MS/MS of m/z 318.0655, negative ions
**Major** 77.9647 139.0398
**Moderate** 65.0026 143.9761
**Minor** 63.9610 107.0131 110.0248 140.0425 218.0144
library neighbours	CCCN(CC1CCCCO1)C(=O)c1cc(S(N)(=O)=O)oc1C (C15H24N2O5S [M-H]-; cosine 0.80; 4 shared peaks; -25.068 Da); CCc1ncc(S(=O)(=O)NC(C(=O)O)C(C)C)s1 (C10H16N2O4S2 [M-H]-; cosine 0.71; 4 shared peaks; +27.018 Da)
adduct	[M-H]-
neutral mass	319.0726
formula	C12H17NO7S
fragments	143.9761 C4H2NO3S-, 139.0398 C7H7O3-, 77.9647 NO2S-
smiles	COC(=O)c1cc(S(=O)(=O)NC(C)(C)CC(=O)O)oc1C
name	3-[4-(methoxycarbonyl)-5-methylfuran-2-sulfonamido]-3-methylbutanoic acid
instrument	Bruker timsTOF Pro 2
collision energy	60 eV
ccs	238.2
